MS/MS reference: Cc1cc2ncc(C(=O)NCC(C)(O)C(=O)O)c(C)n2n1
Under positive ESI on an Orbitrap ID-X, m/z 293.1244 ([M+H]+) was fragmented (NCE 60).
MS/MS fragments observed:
tall (30-100%): 119.060 146.071 [C8H8N3+] 174.066 [C9H8N3O+]. medium (5-30%): 74.060 [C3H8NO+] 78.034 105.044 106.052 147.079 [C8H9N3+].
